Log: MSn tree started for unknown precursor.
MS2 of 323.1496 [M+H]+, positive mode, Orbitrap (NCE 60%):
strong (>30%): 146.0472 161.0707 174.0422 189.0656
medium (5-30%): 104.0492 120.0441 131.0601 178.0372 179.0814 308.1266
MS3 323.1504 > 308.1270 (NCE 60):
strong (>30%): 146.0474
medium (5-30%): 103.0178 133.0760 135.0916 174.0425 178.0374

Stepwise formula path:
C18H19N4O2+ -(CH3)-> C17H16N4O2+
1. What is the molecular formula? C18H18N4O2
2. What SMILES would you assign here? C1CCc2cnccc2N1C(=O)c1ccc2c(OC)n(C)nc2c1
